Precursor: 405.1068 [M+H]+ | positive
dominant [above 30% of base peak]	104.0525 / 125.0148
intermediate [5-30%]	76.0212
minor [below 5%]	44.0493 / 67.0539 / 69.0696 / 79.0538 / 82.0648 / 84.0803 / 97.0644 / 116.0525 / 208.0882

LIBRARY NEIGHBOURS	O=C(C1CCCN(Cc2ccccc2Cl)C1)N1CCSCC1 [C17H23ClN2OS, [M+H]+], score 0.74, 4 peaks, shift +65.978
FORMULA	C17H25ClN2O3S2
FRAGMENTS	125.0148 C7H6Cl+; 104.0525 C4H10NS+; 97.0644 C6H9O+; 82.0648 C5H8N+; 76.0212 C2H6NS+; 44.0493 C2H6N+
DIAGNOSTIC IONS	125.0148 = chlorobenzyl
GROUPS	tertiary amine; sulfonamide; thioether; benzene ring; aryl chloride
SMILES	O=S(=O)(Cc1ccccc1Cl)NCC1(N2CCSCC2)CCOCC1
INSTRUMENT	Orbitrap ID-X
COLLISION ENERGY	NCE 60%
